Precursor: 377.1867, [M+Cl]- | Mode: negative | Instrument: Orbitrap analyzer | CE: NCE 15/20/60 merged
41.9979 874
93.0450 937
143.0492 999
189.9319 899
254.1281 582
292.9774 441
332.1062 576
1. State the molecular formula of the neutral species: C18H26N6O
2. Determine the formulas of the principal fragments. 41.9979 CNO-
3. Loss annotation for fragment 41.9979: C17H26ClN5
4. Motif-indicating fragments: 41.9979 = cyanate
5. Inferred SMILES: CCC(CC)C(=O)NCCNc1ccc(Nc2cccc(C)n2)nn1
